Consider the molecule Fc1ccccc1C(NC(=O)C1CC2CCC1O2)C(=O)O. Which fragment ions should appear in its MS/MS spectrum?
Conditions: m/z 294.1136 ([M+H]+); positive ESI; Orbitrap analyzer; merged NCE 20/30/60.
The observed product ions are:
53.038 <17> (C4H5+)
79.054 <100> (C6H7+)
81.033 <57> (C5H5O+)
95.049 <16> (C6H7O+)
97.065 <53> (C6H9O+)
124.056 <58> (C7H7FN+)
125.039 <21> (C7H6FO+)
125.060 <52> (C7H9O2+)
153.035 <31> (C8H6FO2+)
170.061 <80> (C8H9FNO2+)
248.108 <29> (C14H15FNO2+)
294.114 <26> (C15H17FNO4+)
